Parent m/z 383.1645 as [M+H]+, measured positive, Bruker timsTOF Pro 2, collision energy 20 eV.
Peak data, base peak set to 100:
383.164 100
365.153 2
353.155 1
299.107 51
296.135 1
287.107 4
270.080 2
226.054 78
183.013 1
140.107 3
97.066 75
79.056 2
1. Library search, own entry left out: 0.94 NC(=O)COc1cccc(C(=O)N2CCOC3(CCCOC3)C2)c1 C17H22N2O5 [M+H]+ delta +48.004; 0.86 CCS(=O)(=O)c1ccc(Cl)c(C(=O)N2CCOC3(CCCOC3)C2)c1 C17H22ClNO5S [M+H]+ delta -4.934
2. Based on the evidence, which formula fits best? C18H26N2O5S
3. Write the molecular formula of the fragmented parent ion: C18H27N2O5S+
4. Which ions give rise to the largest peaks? 299.107 C13H19N2O4S+, 287.107 C12H19N2O4S+, 226.054 C10H12NO3S+, 140.107 C8H14NO+, 97.066 C6H9O+
5. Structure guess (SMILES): S(=O)(=O)(NCC)c1ccc(C)c(C(=O)N2CCOC3(CCCOC3)C2)c1
